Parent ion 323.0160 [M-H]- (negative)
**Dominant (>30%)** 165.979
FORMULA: C13H12N2O4S2
PRECURSOR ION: C13H11N2O4S2-
FRAGMENTS: 165.979 C7H4NS2-
SMILES: N1(C(=O)c2cnc(-c3cccs3)s2)CCOC(C(=O)O)C1
INSTRUMENT: Bruker timsTOF Pro 2
COLLISION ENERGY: 40 eV
CCS: 176.1
